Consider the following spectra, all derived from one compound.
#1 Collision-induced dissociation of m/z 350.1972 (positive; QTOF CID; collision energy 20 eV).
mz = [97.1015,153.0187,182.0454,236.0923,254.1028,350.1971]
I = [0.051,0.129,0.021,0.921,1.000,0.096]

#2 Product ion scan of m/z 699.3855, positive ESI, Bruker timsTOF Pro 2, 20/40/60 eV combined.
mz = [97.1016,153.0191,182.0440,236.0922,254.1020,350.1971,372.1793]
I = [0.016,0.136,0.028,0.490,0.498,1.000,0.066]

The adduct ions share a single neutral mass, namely 349.1899 from 350.1972 as [M+H]+, 349.1891 from 699.3855 as [2M+H]+.
Best-fit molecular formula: C19H27NO5. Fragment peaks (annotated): from the [2M+H]+ precursor, 350.1971 C19H28NO5+, 254.1020 C12H16NO5+, 236.0922 C12H14NO4+, 153.0191 C7H5O4+. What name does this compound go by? 3-methyl-5-{4-[(4-methylcyclohexyl)oxy]piperidine-1-carbonyl}furan-2-carboxylic acid. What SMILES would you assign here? Cc1cc(C(=O)N2CCC(OC3CCC(C)CC3)CC2)oc1C(=O)O.
